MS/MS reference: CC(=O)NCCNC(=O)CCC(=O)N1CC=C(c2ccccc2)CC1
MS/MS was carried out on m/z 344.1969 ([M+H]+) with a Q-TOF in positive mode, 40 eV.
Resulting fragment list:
# BIG PEAKS, 30-100%
86.060 [C4H8NO+]; 143.086 [C11H11+]
# MID-SIZE PEAKS, 5-30%
84.045 [C4H6NO+]; 112.040 [C5H6NO2+]; 126.055 [C6H8NO2+]; 128.063 [C10H8+]; 242.118 [C15H16NO2+]
# SMALL PEAKS, 0-5%
115.055 [C9H7+]; 125.071 [C6H9N2O+]; 213.091 [C14H13O2+]
